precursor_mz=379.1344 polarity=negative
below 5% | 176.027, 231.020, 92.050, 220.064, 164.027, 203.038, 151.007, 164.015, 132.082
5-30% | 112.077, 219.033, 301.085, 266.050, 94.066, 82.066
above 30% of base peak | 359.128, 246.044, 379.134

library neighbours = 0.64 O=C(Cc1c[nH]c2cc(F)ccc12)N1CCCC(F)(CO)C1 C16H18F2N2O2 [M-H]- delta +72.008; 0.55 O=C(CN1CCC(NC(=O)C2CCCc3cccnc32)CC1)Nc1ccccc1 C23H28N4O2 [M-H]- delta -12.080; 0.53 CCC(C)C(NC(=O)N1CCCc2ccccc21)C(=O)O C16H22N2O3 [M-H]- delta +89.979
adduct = [M-H]-
candidate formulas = C18H22ClFN4O2 (+0.4 ppm), C11H19ClF2N10O (+4.4 ppm), C21H26F2S2 (-7.2 ppm), C15H25F5O3S (-7.3 ppm), C19H25O6P (+7.4 ppm); 117 CHNOPSFCl formulas within 10 ppm
formula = C18H22ClFN4O2
precursor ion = C18H21ClFN4O2-
smiles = CCc1c(NC(=O)N2CCCOC(CF)C2)cnn1-c1ccc(Cl)cc1
instrument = Bruker timsTOF Pro 2
collision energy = 20/40/60 eV combined
ccs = 194.4
